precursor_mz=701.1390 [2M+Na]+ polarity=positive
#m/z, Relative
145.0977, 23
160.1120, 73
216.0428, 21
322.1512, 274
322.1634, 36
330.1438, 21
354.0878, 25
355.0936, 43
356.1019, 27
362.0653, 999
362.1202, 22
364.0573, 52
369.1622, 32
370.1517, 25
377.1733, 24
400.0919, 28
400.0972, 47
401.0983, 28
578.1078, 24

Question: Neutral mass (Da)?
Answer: 339.0752
Question: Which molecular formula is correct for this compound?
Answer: C13H16F3NO4S
Question: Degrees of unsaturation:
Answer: 5
Question: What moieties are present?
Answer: carboxylic acid, sulfonamide, benzene ring, trifluoromethyl
Question: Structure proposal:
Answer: CC(C)C(NS(=O)(=O)c1ccc(CC(F)(F)F)cc1)C(=O)O
Question: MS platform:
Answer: Bruker timsTOF Pro 2
Question: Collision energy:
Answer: stepped 20/40/60 eV
Question: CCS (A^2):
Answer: 254.9
